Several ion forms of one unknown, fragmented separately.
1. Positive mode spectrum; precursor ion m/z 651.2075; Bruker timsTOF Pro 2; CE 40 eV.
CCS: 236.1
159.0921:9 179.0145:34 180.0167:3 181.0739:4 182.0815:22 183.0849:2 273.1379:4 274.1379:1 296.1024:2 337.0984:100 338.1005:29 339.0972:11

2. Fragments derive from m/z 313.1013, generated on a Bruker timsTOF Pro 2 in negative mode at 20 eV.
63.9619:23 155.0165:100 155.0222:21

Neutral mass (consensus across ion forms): 314.1091 from 651.2075 as [2M+Na]+; 314.1086 from 313.1013 as [M-H]-
Formula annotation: C17H18N2O2S
For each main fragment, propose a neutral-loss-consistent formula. from the [2M+Na]+ precursor, 337.0984 C17H18N2NaO2S+; 181.0739 C10H10N2Na+; 179.0145 C7H8NaO2S+; 159.0921 C10H11N2+
Canonical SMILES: CCN(c1ccc2[nH]ccc2c1)S(=O)(=O)Cc1ccccc1
